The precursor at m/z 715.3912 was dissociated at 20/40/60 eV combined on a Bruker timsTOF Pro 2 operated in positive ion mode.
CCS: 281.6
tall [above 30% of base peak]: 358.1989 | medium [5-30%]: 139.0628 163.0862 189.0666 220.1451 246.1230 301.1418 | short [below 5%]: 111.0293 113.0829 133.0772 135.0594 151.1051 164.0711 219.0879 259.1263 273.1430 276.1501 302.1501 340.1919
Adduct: [2M+H]+
Formula: C17H23N7O2
Fragments: 358.1989 C17H24N7O2+, 301.1418 C14H17N6O2+, 246.1230 C13H16N3O2+, 220.1451 C12H18N3O+, 189.0666 C10H9N2O2+, 163.0862 C9H11N2O+, 139.0628 C5H7N4O+
Rdbe: 10
Groups: amide, lactam, imidazole
Smiles: CCn1cnnc1NC(=O)C1CCC(=O)N(C2CC2)C1c1nccn1C
